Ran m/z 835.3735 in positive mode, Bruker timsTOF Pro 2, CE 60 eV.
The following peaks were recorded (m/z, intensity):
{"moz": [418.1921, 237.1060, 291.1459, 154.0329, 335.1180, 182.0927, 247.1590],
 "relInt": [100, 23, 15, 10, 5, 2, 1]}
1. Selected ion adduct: [2M+H]+
2. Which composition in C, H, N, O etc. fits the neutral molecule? C20H27N5O3S
3. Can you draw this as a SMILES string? CC(C)c1ncc(C(=O)N2CCCC(n3ncc(N4CCOCC4)cc3=O)C2)s1
